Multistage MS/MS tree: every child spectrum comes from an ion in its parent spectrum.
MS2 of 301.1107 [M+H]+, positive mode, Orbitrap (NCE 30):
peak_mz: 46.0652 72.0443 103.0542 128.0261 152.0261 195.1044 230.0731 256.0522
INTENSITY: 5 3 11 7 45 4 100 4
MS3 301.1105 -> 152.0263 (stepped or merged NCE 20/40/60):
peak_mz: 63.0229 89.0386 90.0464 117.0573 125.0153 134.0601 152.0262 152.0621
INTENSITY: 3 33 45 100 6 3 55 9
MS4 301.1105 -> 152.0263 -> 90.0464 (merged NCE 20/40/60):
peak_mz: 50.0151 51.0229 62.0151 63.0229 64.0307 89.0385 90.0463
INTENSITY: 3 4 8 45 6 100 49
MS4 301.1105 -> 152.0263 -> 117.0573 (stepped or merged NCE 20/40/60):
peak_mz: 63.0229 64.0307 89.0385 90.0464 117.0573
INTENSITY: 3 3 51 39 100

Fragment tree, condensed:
C17H18ClN2O+ -(C9H11NO)-> C8H7ClN+ -(CHClN)-> C7H6+
C17H18ClN2O+ -(C9H11NO)-> C8H7ClN+ -(Cl)-> C8H7N+
{"formula": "C17H17ClN2O", "smiles": "O1C(=NCC)Nc2ccc(Cl)cc2C1(C)c1ccccc1"}
